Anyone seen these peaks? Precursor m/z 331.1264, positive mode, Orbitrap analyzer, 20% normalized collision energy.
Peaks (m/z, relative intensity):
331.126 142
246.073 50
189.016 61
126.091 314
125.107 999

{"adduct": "[M+H]+", "formula": "C15H17F3N2O3", "smiles": "CC(CN1CCCC1=O)NC(=O)c1ccc(OC(F)(F)F)cc1"}
